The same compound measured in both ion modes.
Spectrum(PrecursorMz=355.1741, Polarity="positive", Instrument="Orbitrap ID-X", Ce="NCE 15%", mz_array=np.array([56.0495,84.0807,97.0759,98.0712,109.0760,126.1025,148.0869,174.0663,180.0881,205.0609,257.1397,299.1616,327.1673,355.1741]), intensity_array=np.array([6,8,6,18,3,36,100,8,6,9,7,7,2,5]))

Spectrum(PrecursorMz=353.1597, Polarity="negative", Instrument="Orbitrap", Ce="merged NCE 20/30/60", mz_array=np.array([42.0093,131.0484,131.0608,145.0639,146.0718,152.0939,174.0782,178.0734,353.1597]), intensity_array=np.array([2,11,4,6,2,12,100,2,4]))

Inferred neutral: 354.1668 from 355.1741 as [M+H]+, 354.1670 from 353.1597 as [M-H]-
{"formula": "C15H18N10O", "fragments": "from the [M+H]+ precursor, 180.0881 C7H10N5O+, 109.0760 C6H9N2+, 97.0759 C5H9N2+, 84.0807 C5H10N+, 56.0495 C3H6N+", "smiles": "Cc1nnnn1-c1cccc(NC(=O)NC2CCc3nnnn3CC2)c1"}
